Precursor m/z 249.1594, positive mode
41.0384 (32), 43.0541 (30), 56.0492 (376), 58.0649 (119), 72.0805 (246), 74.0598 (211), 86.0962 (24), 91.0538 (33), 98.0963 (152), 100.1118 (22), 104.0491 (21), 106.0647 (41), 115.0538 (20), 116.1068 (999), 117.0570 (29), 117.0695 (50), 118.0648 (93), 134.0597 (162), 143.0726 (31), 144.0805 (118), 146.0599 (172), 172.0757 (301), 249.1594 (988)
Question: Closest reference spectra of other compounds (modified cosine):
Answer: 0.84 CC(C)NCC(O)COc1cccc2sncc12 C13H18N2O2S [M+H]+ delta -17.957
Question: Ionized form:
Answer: [M+H]+
Question: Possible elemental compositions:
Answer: C14H20N2O2 (-1.4 ppm), C9H21ClN6 (+2.0 ppm), C7H20N8S (-4.2 ppm), C7H17FN8O (+4.8 ppm)
Question: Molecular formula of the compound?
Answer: C14H20N2O2
Question: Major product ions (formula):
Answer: 172.0757 C11H10NO+; 116.1068 C6H14NO+; 74.0598 C3H8NO+; 72.0805 C4H10N+; 56.0492 C3H6N+
Question: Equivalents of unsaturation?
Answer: 6
Question: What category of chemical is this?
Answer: Organoheterocyclic compounds > Indoles and derivatives > Indoles
Question: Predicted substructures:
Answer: alcohol; secondary amine; benzene ring; indole
Question: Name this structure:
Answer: pindolol
Question: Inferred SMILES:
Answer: CC(C)NCC(O)COc1cccc2[nH]ccc12
Question: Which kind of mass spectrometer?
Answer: Orbitrap ID-X
Question: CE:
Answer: stepped or merged NCE 20/30/60
